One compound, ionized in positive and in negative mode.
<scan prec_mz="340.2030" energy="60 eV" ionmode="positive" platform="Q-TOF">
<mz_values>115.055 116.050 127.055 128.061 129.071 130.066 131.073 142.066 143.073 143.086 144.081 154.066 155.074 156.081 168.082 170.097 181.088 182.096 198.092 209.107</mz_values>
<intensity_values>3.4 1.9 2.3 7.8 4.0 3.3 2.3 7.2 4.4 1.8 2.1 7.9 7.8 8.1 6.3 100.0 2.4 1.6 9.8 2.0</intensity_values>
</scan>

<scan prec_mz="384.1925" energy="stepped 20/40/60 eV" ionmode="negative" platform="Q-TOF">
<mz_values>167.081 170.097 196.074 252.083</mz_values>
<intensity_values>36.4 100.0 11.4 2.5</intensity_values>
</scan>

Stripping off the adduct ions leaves 339.1957 from 340.2030 as [M+H]+, 339.1943 from 384.1925 as [M+HCOO]-.
1. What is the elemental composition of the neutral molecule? C20H25N3O2
2. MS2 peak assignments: from the [M+HCOO]- precursor, 170.097 C12H12N-, 167.081 C8H11N2O2-
3. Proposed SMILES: Cc1nc2ccccc2c(C)c1CC(=O)N(CC(N)=O)C1CCCC1
